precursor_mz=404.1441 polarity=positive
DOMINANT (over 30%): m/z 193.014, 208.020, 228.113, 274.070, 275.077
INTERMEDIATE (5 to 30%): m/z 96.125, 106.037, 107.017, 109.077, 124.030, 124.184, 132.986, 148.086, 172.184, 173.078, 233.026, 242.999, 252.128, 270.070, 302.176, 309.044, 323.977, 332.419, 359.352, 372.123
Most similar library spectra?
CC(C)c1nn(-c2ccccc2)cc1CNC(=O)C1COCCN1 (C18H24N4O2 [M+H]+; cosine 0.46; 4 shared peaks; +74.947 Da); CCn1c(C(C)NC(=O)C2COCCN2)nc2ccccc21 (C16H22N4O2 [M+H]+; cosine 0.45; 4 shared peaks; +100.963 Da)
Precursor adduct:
[M+H]+
Monoisotopic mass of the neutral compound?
403.1366
What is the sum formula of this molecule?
C20H22FN3O3S
SMILES:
o1nc(C2CCCCN2C(=O)c2sc3cccc(F)c3c2COC)nc1CC
Which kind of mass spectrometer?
Bruker timsTOF Pro 2
CE:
stepped 20/40/60 eV
CCS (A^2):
291.3
